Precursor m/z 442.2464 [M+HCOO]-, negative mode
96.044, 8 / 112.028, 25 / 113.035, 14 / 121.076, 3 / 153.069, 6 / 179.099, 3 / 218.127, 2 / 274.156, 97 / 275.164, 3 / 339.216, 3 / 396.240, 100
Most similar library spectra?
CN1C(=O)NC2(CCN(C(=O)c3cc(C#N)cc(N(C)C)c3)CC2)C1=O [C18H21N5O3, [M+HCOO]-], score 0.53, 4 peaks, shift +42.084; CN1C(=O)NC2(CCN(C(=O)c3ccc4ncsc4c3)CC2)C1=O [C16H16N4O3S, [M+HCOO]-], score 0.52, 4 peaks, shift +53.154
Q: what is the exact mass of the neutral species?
397.2478
What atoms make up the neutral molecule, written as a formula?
C22H31N5O2
Characteristic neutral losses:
CH2O2 (formic acid from the adduct) to 396.240
Write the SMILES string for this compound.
CNC(=O)CN(CC(C)N(C)Cc1ccccc1)C(=O)c1nc(C)c(C)nc1C
Instrument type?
Bruker timsTOF Pro 2
Energy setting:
stepped 20/40/60 eV
CCS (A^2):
210.1
